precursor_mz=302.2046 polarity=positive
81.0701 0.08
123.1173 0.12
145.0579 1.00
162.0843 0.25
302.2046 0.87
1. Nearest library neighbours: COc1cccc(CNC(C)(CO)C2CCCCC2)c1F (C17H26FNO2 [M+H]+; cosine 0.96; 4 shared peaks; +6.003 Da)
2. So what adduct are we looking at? [M+H]+
3. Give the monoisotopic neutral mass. 301.1966
4. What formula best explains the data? C15H25F2N3O
5. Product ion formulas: 162.0843 C6H10F2N3+; 145.0579 C6H7F2N2+; 123.1173 C9H15+
6. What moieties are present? alcohol; secondary amine; pyrazole
7. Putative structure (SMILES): CC(C)C(NCc1cn(C)nc1C(F)F)C1(CO)CCC1
8. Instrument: Bruker timsTOF Pro 2
9. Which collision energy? 20 eV
10. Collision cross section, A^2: 166.6
